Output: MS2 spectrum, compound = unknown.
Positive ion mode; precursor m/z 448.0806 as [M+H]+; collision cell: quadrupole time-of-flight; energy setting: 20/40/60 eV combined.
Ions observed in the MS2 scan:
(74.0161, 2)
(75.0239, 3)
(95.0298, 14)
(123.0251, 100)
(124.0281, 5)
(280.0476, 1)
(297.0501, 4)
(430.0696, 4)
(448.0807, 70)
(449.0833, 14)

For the [M+H]+ case the neutral comes to 448.0806 - 1.0073 = 447.0733 Da.
316 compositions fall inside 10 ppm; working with C20H18FN3O4S2 (+2.3 ppm; RDBE 13).
Interpretation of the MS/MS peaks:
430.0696 C20H17FN3O3S2+, loss of water (H2O)
297.0501 C16H10FN2OS+, loss of C4H9NO3S
123.0251 C7H4FO+, loss of C13H15N3O3S2
95.0298 C6H4F+, loss of C14H15N3O4S2
Fragment-to-structure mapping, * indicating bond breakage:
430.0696 *CCN(CC*)S(=O)(=O)c1ccc(-c2csc(NC(=O)c3ccccc3F)n2)cc1
297.0501 *c1ccc(-c2csc(NC(=O)c3ccccc3F)n2)cc1
123.0251 *C(=O)c1ccccc1F
95.0298 *c1ccccc1F
Identified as O=C(Nc1nc(-c2ccc(S(=O)(=O)N3CCOCC3)cc2)cs1)c1ccccc1F (molecular formula C20H18FN3O4S2).
